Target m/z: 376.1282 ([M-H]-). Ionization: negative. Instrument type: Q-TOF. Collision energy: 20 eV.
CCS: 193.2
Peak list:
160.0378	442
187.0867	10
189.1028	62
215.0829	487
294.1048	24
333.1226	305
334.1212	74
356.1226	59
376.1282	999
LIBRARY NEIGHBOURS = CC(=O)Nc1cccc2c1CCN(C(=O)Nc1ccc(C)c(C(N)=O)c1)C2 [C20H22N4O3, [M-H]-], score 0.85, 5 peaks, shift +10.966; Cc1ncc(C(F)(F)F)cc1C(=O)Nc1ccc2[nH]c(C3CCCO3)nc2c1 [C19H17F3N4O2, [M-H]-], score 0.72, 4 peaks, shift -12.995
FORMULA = C19H18F3N3O2
SMILES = CC(=O)Nc1cccc2c1CCN(C(=O)Nc1ccc(C(F)(F)F)cc1)C2
